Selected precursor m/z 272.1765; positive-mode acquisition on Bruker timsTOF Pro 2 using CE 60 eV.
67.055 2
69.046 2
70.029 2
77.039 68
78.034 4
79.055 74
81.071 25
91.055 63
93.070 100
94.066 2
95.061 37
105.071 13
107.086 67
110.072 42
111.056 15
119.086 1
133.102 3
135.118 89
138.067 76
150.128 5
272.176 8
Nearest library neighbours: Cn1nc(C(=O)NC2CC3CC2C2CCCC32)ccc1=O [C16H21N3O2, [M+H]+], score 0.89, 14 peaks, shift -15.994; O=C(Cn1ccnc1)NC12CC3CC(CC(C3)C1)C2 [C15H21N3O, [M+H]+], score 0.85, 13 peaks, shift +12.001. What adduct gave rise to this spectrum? [M+H]+. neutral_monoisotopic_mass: 271.1685. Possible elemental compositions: C13H22FN3O2 (-1.4 ppm), C16H21N3O (+2.8 ppm), C11H21F4N3 (+7.6 ppm), C13H25N3OS (-9.6 ppm); 9 CHNOPSFCl formulas within 10 ppm. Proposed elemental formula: C16H21N3O. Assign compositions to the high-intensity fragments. 138.067 C6H8N3O+, 135.118 C10H15+, 107.086 C8H11+, 93.070 C7H9+, 79.055 C6H7+. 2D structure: C1C2CC3CC(C2)CC1(NC(=O)c1ccnc(C)n1)C3.
